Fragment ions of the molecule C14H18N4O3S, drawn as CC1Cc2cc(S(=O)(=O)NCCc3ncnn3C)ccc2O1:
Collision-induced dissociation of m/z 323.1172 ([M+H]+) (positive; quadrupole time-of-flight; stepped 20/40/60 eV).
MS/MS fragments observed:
77.039 21 = C6H5+; 79.055 26 = C6H7+; 93.072 2; 97.064 5; 98.075 2; 103.055 28 = C8H7+; 105.071 13 = C8H9+; 107.050 3 = C7H7O+; 107.053 2; 115.055 8 = C9H7+; 123.066 6 = C5H7N4+; 124.074 5; 133.066 99 = C9H9O+; 149.061 66; 161.073 11; 181.031 6 = C9H9O2S+; 189.045 79; 197.028 73 = C9H9O3S+; 305.106 6 = C14H17N4O2S+; 323.118 100 = C14H19N4O3S+
